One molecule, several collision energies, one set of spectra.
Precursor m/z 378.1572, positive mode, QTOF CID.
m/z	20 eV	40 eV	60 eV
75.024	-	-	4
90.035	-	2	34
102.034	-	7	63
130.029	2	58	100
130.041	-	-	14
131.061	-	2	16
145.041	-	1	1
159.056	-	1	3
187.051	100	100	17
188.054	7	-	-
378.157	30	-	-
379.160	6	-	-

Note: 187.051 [C10H7N2O2+] is the top peak at low CE, replaced by 130.029 [C8H4NO+] once the energy is high.
1. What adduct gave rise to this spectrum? [M+H]+
2. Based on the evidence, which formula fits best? C20H19N5O3
3. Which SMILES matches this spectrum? Cc1noc(-c2ccccc2C(=O)N2CCN(C(=O)c3ccccn3)CC2)n1
